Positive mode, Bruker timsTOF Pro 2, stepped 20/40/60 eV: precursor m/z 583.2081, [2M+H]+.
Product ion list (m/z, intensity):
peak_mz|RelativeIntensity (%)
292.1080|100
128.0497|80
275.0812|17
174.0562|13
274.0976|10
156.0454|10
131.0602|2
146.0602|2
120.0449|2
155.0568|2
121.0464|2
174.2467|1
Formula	C17H13N3O2
Smiles	NC(=O)c1cccc(NC(=O)c2nccc3ccccc23)c1
